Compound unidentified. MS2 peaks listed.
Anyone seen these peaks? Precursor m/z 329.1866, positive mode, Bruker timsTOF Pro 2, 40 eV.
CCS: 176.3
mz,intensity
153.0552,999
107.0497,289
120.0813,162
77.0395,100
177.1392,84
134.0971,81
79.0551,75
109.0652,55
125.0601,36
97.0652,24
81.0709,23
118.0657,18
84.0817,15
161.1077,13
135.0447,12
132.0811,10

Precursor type [M+H]+; M(neutral) = 329.1866 - 1.0073 = 328.1793 Da.
Candidate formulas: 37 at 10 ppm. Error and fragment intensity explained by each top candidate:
C16H25FN2O4 -1.6 ppm, 89%
C19H24N2O3 +1.9 ppm, 89%
C17H29O4P -3.1 ppm, 71%
C18H29ClO3 -3.7 ppm, 70%
C16H28N2O3S -8.3 ppm, 89%
Rather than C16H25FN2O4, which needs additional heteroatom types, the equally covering C19H24N2O3 is selected (+1.9 ppm, RDBE 9).
Top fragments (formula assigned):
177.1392 C11H17N2+, loss of C8H8O3
153.0552 C8H9O3+, loss of C11H16N2
120.0813 C8H10N+, loss of C11H15NO3
107.0497 C7H7O+, loss of C12H18N2O2
77.0395 C6H5+, loss of C13H20N2O3; phenyl
Substructure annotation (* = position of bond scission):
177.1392 *N1CCN(c2ccccc2)C(C)C1
153.0552 *C(C)c1cc(C)c(C(=O)O)o1
107.0497 *c1oc(C(*)C)cc1C
77.0395 *c1ccccc1
What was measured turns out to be C(C)(c1cc(C)c(C(=O)O)o1)N1CCN(c2ccccc2)C(C)C1, i.e. C19H24N2O3.
